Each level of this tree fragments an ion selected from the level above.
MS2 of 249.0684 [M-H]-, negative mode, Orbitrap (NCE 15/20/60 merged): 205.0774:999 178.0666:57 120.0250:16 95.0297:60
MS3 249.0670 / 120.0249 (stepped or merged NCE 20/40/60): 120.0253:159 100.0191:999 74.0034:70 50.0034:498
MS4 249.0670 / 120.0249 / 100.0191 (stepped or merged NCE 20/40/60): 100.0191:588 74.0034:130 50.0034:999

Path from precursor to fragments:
C12H10FN2O3-, minus C5H7NO3 gives C7H3FN-, minus FH gives C7H2N-
{"formula": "C12H11FN2O3", "smiles": "O=C(O)C1=NN(Cc2ccc(F)cc2)C(=O)CC1"}
